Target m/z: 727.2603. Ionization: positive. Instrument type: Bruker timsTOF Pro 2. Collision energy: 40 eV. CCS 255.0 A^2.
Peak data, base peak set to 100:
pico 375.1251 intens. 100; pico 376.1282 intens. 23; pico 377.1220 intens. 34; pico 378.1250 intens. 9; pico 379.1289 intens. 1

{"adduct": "[2M+Na]+", "neutral_mass": "352.1354", "formula": "C18H22ClFN2O2"}
